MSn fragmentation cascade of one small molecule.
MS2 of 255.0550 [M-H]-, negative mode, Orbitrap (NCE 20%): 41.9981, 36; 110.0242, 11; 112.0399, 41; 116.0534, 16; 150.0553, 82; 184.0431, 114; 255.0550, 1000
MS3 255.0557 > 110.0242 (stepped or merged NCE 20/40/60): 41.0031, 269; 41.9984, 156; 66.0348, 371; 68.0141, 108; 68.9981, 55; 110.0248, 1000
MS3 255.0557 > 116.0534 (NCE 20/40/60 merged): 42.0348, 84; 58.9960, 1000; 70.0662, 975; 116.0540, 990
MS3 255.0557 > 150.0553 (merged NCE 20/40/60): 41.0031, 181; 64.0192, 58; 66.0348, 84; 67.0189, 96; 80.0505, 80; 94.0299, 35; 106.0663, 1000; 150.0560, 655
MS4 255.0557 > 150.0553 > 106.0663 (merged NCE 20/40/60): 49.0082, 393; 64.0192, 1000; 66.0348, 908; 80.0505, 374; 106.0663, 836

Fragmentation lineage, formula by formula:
C9H11N4O3S- -(C4HN3O3)-> C5H10NS-
formula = C9H12N4O3S
smiles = O=C(c1n[nH]c(=O)[nH]c1=O)N1CCCSCC1
